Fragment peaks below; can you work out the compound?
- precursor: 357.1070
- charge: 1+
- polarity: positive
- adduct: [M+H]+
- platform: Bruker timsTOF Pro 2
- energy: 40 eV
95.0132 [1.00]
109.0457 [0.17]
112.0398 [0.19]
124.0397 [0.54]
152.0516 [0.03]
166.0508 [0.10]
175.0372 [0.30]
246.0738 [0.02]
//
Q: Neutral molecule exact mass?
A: 356.0984
Q: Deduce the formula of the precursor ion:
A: C16H16F3N2O4+
Q: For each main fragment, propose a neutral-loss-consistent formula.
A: 175.0372 C8H6F3O+, 124.0397 C6H6NO2+, 95.0132 C5H3O2+
Q: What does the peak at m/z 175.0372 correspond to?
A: C8H6F3O+
Q: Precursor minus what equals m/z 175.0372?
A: C8H10N2O3
Q: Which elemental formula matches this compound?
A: C16H15F3N2O4
Q: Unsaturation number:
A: 9
Q: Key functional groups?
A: amide; benzene ring; furan; trifluoromethyl
Q: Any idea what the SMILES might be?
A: O=C(CCNC(=O)c1ccco1)NCc1ccccc1OC(F)(F)F
Q: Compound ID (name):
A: 3-[(furan-2-yl)formamido]-N-{[2-(trifluoromethoxy)phenyl]methyl}propanamide
